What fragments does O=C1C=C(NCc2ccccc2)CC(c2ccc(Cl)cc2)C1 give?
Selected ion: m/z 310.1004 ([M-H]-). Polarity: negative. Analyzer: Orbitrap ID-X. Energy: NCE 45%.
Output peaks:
m=65.9982 h=46
m=93.0343 h=21
m=164.0032 h=33
m=172.0766 h=19
m=179.0268 h=39
m=198.0922 h=25
m=205.0423 h=41
m=310.1004 h=100
